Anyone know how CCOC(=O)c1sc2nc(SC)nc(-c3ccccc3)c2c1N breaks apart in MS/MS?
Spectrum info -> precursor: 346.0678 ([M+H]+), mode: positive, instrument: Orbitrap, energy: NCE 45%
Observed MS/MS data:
(172.0212;2)
(197.0165;2)
(224.0276;5) = C12H6N3S+
(242.0380;5) = C12H8N3OS+
(245.0200;9)
(257.0076;9)
(272.0311;18) = C13H10N3S2+
(274.0470;9) = C13H12N3S2+
(300.0261;100) = C14H10N3OS2+
(318.0367;10) = C14H12N3O2S2+
(346.0676;3) = C16H16N3O2S2+
